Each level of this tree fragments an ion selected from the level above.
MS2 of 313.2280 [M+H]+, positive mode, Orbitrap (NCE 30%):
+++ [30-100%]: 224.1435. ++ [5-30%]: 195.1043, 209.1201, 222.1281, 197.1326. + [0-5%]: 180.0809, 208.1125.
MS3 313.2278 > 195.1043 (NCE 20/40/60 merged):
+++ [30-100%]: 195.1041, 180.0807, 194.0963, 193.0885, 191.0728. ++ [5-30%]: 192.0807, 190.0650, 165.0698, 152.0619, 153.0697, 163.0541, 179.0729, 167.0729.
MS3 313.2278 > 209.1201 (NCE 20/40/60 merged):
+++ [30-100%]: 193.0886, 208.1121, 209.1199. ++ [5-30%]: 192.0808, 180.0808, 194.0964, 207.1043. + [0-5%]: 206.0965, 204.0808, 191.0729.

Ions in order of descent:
C20H29N2O+ -(C6H16NO)-> C14H13N+
C20H29N2O+ -(C5H14NO)-> C15H15N+
What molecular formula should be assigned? C20H28N2O. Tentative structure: c1cc(C(OCCN(C)C)c2c(CC)cccc2CC)ccn1.
